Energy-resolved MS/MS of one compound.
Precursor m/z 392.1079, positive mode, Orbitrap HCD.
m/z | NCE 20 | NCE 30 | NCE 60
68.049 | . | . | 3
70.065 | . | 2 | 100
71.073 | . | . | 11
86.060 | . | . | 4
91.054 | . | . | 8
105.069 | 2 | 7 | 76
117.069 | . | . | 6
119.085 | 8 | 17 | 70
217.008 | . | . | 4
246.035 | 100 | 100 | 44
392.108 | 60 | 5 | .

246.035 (C10H13ClNO2S+) dominates at low energy and 70.065 (C4H8N+) at high energy.
{"adduct": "[M+H]+", "formula": "C20H22ClNO3S", "smiles": "Cc1ccccc1CCC(=O)N1CCC(S(=O)(=O)c2ccc(Cl)cc2)C1"}
